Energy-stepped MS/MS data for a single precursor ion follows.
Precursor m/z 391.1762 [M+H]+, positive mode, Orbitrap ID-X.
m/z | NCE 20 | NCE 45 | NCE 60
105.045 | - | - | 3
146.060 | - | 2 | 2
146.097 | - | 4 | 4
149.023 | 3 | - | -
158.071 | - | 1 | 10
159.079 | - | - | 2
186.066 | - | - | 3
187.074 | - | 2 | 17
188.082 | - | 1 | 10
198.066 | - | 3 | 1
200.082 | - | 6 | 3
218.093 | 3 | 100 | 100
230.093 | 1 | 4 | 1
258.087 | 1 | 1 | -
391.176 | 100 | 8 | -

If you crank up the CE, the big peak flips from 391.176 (C22H23N4O3+) to 218.093 (C11H12N3O2+).
{"fragments": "218.093 C11H12N3O2+; 188.082 C10H10N3O+; 187.074 C10H9N3O+", "formula": "C22H22N4O3", "smiles": "COCc1cc(=O)n(CC(=O)Nc2ccc3c(c2)CCC3)c(-c2ccncc2)n1"}
